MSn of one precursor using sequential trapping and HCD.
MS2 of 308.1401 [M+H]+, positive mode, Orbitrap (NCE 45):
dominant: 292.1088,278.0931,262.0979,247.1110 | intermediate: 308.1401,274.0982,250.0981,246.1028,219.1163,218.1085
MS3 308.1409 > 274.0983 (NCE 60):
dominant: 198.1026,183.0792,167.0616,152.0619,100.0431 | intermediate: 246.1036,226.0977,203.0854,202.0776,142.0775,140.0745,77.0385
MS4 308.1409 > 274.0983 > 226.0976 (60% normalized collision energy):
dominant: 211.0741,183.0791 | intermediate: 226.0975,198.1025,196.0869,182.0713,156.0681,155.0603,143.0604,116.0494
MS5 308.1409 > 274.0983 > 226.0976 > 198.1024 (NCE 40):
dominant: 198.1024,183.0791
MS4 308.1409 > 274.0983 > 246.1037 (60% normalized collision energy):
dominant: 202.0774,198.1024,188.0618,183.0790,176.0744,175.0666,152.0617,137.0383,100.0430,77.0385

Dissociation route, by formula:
C15H19FN3O3+ -(CH6O)-> C14H13FN3O2+ -(CHFO)-> C13H12N3O+ -(CO)-> C12H12N3+
C15H19FN3O3+ -(CH6O)-> C14H13FN3O2+ -(CO)-> C13H13FN3O+
FORMULA	C15H18FN3O3
SMILES	CCc1ncnc(Nc2cc(OC)c(OC)c(OC)c2)c1F
NAME	6-Ethyl-5-fluoro-N-(3,4,5-trimethoxyphenyl)pyrimidin-4-amine
